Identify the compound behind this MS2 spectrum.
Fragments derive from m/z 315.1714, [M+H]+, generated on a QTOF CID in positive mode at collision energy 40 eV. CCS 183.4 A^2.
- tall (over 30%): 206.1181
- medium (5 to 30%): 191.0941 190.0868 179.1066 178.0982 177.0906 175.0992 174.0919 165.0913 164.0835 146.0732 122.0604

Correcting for [M+H]+, the parent compound comes out at 315.1714 - 1.0073 = 314.1641 Da.
The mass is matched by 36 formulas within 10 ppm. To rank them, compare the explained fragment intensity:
C11H22N8OS +1.3 ppm, 100%
C18H22N2O3 +3.4 ppm, 100%
C12H23N6O2P +6.7 ppm, 100%
C11H19FN8O2 +8.4 ppm, 100%
Result: C18H22N2O3 (+3.4 ppm, RDBE 9). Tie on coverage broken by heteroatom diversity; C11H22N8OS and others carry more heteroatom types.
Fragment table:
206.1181 C12H16NO2+, loss of C6H7NO
179.1066 C11H15O2+, loss of C7H8N2O
178.0982 C11H14O2+, loss of C7H9N2O
175.0992 C11H13NO+, loss of C7H10NO2
174.0919 C11H12NO+, loss of C7H11NO2
165.0913 C10H13O2+, loss of C8H10N2O
122.0604 C7H8NO+, loss of C11H15NO2
It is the C18H22N2O3 compound drawn as COc1cc2c(cc1OC)CN(Cc1ncc(C3CC3)o1)CC2.
